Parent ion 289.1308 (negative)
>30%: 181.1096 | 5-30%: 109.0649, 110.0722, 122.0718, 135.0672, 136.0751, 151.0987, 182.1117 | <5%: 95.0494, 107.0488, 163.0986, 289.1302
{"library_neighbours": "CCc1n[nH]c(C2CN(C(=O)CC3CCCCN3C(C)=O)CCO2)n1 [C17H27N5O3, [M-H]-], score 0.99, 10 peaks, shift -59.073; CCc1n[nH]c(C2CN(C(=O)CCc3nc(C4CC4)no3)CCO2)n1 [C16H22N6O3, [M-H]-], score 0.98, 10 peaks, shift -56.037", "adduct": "[M-H]-", "formula": "C14H18N4O3", "smiles": "CCc1n[nH]c(C2CN(C(=O)Cc3ccoc3)CCO2)n1", "name": "1-[2-(3-ethyl-1H-1,2,4-triazol-5-yl)morpholin-4-yl]-2-(furan-3-yl)ethan-1-one", "instrument": "Bruker timsTOF Pro 2", "collision_energy": "20/40/60 eV combined", "ccs": "169.2"}
